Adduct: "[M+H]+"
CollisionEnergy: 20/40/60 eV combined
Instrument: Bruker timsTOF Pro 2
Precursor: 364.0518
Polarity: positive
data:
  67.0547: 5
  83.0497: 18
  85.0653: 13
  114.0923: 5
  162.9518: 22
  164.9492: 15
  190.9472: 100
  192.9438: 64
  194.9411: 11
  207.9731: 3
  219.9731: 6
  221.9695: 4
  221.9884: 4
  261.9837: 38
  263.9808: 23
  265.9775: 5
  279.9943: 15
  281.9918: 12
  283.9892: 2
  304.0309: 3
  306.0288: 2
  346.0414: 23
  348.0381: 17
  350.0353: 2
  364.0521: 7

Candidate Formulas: C15H16Cl2FNO4 (+1.3 ppm), C15H6FN9S (-1.6 ppm), C19H10ClF4N (+2.0 ppm), C13H9F4N3O5 (-9.1 ppm), C8H14F5NO7S (+9.4 ppm); 136 CHNOPSFCl formulas within 10 ppm
Formula: C15H16Cl2FNO4
Precursor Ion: C15H17Cl2FNO4+
Fragments: 346.0414 C15H15Cl2FNO3+, 279.9943 C10H9Cl2FNO3+, 261.9837 C10H7Cl2FNO2+, 219.9731 C8H5Cl2FNO+, 190.9472 C7H2Cl2FO+, 162.9518 C6H2Cl2F+, 85.0653 C5H9O+, 83.0497 C5H7O+
Smiles: c1c(Cl)c(F)cc(C(=O)N(CCC(=O)O)C2CCOCC2)c1Cl
